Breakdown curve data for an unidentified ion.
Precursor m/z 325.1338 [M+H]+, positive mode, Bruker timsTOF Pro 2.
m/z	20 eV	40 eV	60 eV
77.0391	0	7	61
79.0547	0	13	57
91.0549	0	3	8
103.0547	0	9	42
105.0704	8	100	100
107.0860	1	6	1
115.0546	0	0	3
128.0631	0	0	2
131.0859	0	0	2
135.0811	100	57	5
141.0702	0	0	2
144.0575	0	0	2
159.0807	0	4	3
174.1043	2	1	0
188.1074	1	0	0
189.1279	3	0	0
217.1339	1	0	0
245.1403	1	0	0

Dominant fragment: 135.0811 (C9H11O+) at low energy, 105.0704 (C8H9+) at high energy.
1. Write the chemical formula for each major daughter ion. 135.0811 C9H11O+; 105.0704 C8H9+; 103.0547 C8H7+; 79.0547 C6H7+; 77.0391 C6H5+
2. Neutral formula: C14H20N4O3S
3. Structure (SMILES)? COc1cccc(Cn2nnc(C(C)(C)S(C)(=O)=O)n2)c1C
